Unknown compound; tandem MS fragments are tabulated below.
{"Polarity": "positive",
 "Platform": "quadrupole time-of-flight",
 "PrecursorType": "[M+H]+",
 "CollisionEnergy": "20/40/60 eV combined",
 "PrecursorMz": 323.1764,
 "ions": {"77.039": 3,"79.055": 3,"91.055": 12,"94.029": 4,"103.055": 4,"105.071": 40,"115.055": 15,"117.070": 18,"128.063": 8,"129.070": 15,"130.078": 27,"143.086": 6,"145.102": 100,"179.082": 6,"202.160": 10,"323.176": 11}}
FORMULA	C20H22N2O2
SMILES	Cc1ccccc1C1CC(N(C(=O)c2ncccc2O)C2CC2)C1
